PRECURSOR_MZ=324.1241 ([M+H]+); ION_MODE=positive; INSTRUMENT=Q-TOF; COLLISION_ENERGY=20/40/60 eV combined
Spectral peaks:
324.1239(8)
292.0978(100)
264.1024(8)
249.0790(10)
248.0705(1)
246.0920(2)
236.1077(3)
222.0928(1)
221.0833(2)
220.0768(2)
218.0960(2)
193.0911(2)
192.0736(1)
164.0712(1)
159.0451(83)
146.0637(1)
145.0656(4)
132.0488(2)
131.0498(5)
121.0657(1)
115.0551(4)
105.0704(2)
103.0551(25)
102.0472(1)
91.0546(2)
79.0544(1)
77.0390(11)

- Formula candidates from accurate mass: C11H19ClFN5O3 (+2.4 ppm), C19H17NO4 (+3.3 ppm), C11H19ClF5N3 (-6.0 ppm), C14H15F2N5O2 (-7.9 ppm), C12H19F6NS (+8.0 ppm); 49 CHNOPSFCl formulas within 10 ppm
- what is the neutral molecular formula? C19H17NO4
- Fragment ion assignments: 292.0978 C18H14NO3+, 264.1024 C17H14NO2+, 249.0790 C16H11NO2+, 159.0451 C10H7O2+, 131.0498 C9H7O+, 115.0551 C9H7+, 103.0551 C8H7+, 77.0390 C6H5+
- Write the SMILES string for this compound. COC(=O)c1ccc(C)c(NC(=O)c2oc3ccccc3c2C)c1
- Identity: methyl 4-methyl-3-(3-methyl-1-benzofuran-2-amido)benzoate
